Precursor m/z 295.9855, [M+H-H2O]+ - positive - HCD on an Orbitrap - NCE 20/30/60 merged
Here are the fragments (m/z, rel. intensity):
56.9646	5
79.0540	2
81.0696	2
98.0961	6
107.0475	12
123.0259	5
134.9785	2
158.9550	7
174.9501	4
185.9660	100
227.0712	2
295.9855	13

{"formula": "C11H12BrN3OS", "smiles": "C(O)(CCNc1ncc(Br)cn1)c1ccsc1"}
